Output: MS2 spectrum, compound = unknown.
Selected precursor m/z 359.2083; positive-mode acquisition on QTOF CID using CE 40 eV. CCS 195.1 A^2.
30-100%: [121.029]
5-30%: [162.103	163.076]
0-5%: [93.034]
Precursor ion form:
[M+H]+
Which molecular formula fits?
C19H26N4O3
What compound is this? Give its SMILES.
CC(C)Oc1ccc(C(=O)NCC2CC(c3nncn3C)CC2O)cc1
Chemical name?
N-{[(1R,2R,4S)-2-hydroxy-4-(4-methyl-4H-1,2,4-triazol-3-yl)cyclopentyl]methyl}-4-(propan-2-yloxy)benzamide
